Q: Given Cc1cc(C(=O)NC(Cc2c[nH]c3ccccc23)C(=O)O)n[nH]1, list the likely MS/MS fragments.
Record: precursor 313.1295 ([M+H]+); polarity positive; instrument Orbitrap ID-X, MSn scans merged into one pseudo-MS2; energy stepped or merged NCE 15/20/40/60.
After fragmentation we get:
mz <- c(249.113, 267.124, 206.084, 127.050, 109.040, 205.076, 130.065, 188.071, 118.065, 250.097, 54.034, 159.092, 146.060, 150.066, 132.081, 115.054)
intensity <- c(100, 81, 80, 68, 65, 29, 20, 18, 11, 11, 11, 11, 10, 10, 8, 7)
